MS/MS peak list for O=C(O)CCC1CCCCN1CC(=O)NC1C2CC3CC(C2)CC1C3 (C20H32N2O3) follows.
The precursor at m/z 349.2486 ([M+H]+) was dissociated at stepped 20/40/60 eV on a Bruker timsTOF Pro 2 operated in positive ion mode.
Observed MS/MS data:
mass	norm. int. (%)
349.2504	100
170.1182	67
135.1174	37
93.0707	7
107.0861	5
79.0551	5
81.0708	3
77.0395	2
331.2391	2
